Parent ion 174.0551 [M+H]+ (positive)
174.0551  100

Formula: C10H7NO2
Precursor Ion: C10H8NO2+
Instrument: Orbitrap ID-X
Collision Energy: NCE 20%
